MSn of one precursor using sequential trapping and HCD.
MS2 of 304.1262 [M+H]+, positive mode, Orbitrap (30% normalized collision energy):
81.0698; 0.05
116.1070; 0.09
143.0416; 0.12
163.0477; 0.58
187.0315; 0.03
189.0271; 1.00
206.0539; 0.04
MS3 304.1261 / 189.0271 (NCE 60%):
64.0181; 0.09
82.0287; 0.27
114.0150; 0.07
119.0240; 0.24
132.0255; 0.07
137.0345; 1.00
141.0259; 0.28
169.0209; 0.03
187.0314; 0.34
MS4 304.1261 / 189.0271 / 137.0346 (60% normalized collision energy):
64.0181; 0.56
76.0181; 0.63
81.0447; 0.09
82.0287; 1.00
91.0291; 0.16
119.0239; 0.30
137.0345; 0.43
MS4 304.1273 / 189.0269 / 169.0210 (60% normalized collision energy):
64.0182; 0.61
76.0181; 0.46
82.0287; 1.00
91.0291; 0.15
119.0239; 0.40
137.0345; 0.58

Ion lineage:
C13H17F3N3O2+, minus C6H13NO gives C7H4F3N2O+, minus FH gives C7H3F2N2O+
- Proposed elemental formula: C13H16F3N3O2
- Molecule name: 3-[1-(hydroxymethyl)cyclopentyl]-1-[6-(trifluoromethyl)pyridin-3-yl]urea
- Annotated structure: O=C(Nc1ccc(C(F)(F)F)nc1)NC1(CO)CCCC1
